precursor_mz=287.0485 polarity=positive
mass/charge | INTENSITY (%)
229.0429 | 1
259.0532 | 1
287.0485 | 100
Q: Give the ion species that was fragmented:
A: [M+H]+
Q: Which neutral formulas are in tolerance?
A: C14H10N2O3S (0.0 ppm), C12H4F2N6O (-0.8 ppm), C17H6F4 (+2.3 ppm), C11H8F2N2O5 (+3.8 ppm); 25 CHNOPSFCl formulas within 5 ppm
Q: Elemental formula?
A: C14H10N2O3S
Q: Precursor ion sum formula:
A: C14H11N2O3S+
Q: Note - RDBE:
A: 11
Q: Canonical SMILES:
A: n1c(-c2ccoc2)csc1Nc1ccc2c(c1)OCO2
Q: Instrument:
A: Orbitrap ID-X
Q: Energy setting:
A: NCE 20
